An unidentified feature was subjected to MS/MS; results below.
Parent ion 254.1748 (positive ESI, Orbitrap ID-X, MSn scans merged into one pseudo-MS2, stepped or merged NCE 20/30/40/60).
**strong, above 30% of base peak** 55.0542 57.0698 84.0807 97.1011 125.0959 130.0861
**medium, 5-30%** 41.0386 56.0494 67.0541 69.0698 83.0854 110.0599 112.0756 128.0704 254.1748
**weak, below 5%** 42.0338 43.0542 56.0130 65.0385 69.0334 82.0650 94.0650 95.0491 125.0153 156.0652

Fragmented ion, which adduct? [M+H]+. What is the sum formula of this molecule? C14H23NO3. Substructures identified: carboxylic acid, amide, piperidine. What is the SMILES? CC1(C)C(C(=O)N2CCC(C(=O)O)CC2)C1(C)C.
